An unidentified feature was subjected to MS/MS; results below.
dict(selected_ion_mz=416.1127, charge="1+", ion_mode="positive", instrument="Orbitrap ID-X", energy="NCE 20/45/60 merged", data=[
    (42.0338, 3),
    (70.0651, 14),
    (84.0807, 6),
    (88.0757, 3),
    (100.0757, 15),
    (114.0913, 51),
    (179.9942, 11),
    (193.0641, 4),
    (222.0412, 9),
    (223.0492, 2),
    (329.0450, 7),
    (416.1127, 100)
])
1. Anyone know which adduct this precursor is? [M+H]+
2. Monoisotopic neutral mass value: 415.1058
3. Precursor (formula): C17H26N3O3S3+
4. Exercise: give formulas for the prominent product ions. 114.0913 C6H12NO+, 100.0757 C5H10NO+, 70.0651 C4H8N+
5. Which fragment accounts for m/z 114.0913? C6H12NO+
6. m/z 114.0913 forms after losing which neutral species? C11H14N2O2S3
7. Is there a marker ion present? 100.0757 = methylene-morpholinium
8. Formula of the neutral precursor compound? C17H25N3O3S3
9. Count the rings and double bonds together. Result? 7
10. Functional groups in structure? tertiary amine, sulfonamide, morpholine, thiophene, thiazole
11. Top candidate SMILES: CC(C)Cc1csc(-c2csc(S(=O)(=O)NCCN3CCOCC3)c2)n1
12. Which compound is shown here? 4-[4-(2-METHYLPROPYL)-1,3-THIAZOL-2-YL]-N-[2-(MORPHOLIN-4-YL)ETHYL]THIOPHENE-2-SULFONAMIDE
